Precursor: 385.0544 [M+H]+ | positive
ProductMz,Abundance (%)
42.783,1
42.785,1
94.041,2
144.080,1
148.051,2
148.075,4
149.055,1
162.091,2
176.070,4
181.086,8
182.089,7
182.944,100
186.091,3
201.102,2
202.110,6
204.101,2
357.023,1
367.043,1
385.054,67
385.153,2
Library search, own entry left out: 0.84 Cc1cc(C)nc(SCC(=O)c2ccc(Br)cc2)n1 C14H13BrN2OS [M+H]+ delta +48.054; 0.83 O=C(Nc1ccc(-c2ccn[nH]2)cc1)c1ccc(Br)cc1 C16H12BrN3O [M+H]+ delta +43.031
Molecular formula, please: C19H17BrN2O2
Structure, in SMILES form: C1CCc2cc(NC(=O)c3ccccc3Br)cc3c2N1C(=O)CC3
Instrument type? Orbitrap ID-X
Energy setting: stepped or merged NCE 15/20/60
